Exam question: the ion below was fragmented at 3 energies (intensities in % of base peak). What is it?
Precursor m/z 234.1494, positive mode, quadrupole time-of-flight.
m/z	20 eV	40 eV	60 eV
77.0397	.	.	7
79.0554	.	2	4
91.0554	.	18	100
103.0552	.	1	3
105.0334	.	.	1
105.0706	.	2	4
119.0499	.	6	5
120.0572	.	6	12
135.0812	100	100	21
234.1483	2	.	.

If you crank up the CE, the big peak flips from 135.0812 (C9H11O+) to 91.0554 (C7H7+).
1. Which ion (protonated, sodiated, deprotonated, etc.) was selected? [M+H-NH3]+
2. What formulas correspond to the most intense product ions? 135.0812 C9H11O+, 120.0572 C8H8O+, 91.0554 C7H7+
3. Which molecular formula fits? C14H22N2O2
4. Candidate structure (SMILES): C(CN)CC(=O)N(C)Cc1ccc(OC)c(C)c1
